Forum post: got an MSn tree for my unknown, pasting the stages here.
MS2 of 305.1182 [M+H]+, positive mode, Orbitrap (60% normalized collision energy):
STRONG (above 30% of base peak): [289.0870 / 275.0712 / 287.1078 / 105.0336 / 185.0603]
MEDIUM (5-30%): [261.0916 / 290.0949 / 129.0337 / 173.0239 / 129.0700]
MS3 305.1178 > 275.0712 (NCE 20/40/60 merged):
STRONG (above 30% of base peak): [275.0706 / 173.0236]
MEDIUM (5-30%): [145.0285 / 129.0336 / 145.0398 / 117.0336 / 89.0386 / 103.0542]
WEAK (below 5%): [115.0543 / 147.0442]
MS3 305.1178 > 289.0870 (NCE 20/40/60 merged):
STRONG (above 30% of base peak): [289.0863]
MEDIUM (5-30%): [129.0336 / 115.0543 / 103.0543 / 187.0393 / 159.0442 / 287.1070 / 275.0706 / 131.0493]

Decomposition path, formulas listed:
C20H17O3+ -(C2H6)-> C18H11O3+
C20H17O3+ -(CH4)-> C19H13O3+
formula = C20H16O3
smiles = CC1(C)C=Cc2c(ccc3c(=O)cc(-c4ccccc4)oc23)O1
name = 8,8-Dimethyl-2-phenyl-4H,8H-benzo(1,2-b:3,4-b')dipyran-4-one
